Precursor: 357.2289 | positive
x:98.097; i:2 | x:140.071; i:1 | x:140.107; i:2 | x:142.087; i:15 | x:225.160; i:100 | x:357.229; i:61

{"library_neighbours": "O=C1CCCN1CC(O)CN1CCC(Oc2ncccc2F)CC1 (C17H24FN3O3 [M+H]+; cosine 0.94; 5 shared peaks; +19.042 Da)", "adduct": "[M+H]+", "candidate_formulas": "C11H30FN8O2P (+0.8 ppm), C20H28N4O2 (+1.1 ppm), C17H34F2O3S (+5.5 ppm), C15H34FN2O4P (-6.7 ppm), C15H26F2N8 (-9.1 ppm); 34 CHNOPSFCl formulas within 10 ppm", "formula": "C20H28N4O2", "fragments": "225.160 C12H21N2O2+, 142.087 C7H12NO2+", "rdbe": "9", "groups": "lactam; alcohol; tertiary amine; benzene ring; piperidine; imidazole", "smiles": "Cc1nc2ccccc2n1C1CCN(CC(O)CN2CCCC2=O)CC1", "instrument": "Bruker timsTOF Pro 2", "collision_energy": "20 eV", "ccs": "186.6"}
